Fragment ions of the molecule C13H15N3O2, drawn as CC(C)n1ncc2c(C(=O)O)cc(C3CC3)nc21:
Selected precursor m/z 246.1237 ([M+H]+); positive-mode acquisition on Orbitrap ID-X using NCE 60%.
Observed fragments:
strong (>30%): 204.0765 [C10H10N3O2+] 95.0488 91.0539 148.0753 120.0804 77.0382 79.0539
